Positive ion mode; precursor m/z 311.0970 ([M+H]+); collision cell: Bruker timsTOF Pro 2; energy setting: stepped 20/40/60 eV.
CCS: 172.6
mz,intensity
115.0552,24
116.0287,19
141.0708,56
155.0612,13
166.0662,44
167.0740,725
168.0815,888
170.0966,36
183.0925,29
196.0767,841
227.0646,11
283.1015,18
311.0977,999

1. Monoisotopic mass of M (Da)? 310.0888
2. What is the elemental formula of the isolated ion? C16H15N4OS+
3. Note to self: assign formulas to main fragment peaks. 196.0767 C13H10NO+, 170.0966 C12H12N+, 168.0815 C12H10N+, 167.0740 C12H9N+, 166.0662 C12H8N+
4. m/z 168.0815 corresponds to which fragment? C12H10N+
5. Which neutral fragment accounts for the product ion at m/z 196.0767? C3H5N3S
6. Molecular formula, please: C16H14N4OS
7. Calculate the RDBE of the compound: 12
8. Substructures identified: amide, benzene ring, pyridine
9. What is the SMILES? Cc1nnc(NC(=O)c2c3c(nc4ccccc24)CCC3)s1
